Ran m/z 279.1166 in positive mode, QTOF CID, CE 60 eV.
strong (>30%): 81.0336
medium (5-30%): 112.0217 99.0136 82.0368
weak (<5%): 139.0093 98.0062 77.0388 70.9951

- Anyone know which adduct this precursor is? [M+H]+
- Neutral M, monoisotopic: 278.1089
- Formula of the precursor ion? C14H19N2O2S+
- Assign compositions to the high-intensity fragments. 139.0093 C6H5NOS+; 112.0217 C5H6NS+; 99.0136 C4H5NS+; 81.0336 C5H5O+
- What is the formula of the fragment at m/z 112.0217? C5H6NS+
- Which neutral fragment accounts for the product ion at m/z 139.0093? C8H14NO
- Molecular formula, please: C14H18N2O2S
- Sum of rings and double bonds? 7
- Groups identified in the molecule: amide; furan; thiazole
- Proposed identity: N-[(furan-2-yl)methyl]-2-[4-(2-methylpropyl)-1,3-thiazol-2-yl]acetamide
- SMILES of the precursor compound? CC(C)Cc1csc(CC(=O)NCc2ccco2)n1
